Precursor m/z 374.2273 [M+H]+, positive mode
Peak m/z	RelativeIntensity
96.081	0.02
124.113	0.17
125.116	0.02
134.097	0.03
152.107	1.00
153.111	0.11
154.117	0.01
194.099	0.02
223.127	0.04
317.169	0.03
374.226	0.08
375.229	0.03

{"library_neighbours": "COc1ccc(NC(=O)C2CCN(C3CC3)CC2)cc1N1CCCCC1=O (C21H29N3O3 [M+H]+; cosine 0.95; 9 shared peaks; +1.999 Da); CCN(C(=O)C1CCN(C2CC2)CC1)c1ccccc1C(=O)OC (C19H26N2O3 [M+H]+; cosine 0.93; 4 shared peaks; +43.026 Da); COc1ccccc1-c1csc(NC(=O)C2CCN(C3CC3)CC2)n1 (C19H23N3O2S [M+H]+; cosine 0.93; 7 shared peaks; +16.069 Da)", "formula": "C21H31N3OS", "fragments": "317.169 C18H25N2OS+, 223.127 C12H19N2S+, 152.107 C9H14NO+, 134.097 C9H12N+, 124.113 C8H14N+", "rdbe": "8", "name": "2-[1-(1-cyclopropylpiperidine-4-carbonyl)piperidin-3-yl]-4,5,6,7-tetrahydro-1,3-benzothiazole", "smiles": "O=C(C1CCN(C2CC2)CC1)N1CCCC(c2nc3c(s2)CCCC3)C1", "instrument": "Bruker timsTOF Pro 2", "collision_energy": "40 eV", "ccs": "192.6"}
